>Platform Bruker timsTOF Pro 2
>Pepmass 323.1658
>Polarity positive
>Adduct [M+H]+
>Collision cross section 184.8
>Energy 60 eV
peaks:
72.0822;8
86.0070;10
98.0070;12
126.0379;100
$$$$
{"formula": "C14H22N6OS", "precursor_ion": "C14H23N6OS+", "groups": "tertiary amine; urea; pyrazole; thiazole", "smiles": "CN(C)CCn1cc(NC(=O)NC(C)(C)c2nccs2)cn1"}
